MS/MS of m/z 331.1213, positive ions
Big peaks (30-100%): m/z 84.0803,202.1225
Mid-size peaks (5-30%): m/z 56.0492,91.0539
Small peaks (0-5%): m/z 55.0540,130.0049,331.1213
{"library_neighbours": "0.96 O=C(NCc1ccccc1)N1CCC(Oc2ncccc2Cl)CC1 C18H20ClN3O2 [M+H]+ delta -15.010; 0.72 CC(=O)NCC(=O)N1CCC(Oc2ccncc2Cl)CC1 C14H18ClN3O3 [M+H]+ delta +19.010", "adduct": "[M+H]+", "neutral_mass": "330.1135", "formula": "C18H19ClN2O2", "precursor_ion": "C18H20ClN2O2+", "smiles": "O=C(Cc1ccccc1)N1CCCC(Oc2ccncc2Cl)C1", "instrument": "Orbitrap ID-X", "collision_energy": "merged NCE 15/20/60"}
